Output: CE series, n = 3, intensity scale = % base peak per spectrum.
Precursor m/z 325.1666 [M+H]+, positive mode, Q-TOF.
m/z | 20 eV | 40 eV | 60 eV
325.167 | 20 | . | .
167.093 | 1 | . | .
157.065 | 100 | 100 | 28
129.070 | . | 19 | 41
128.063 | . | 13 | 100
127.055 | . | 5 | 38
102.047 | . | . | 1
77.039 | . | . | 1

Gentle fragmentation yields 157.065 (C11H9O+) as the main ion, while stronger fragmentation makes 128.063 (C10H8+) the main ion.
Assign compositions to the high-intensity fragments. 157.065 C11H9O+, 129.070 C10H9+, 128.063 C10H8+, 127.055 C10H7+. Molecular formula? C18H20N4O2. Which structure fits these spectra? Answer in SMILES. O=C(c1ccc2c(c1)CCC=C2)N1CCCCC1c1nc(=O)[nH][nH]1. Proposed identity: 5-[1-(7,8-dihydronaphthalene-2-carbonyl)piperidin-2-yl]-2,3-dihydro-1H-1,2,4-triazol-3-one.
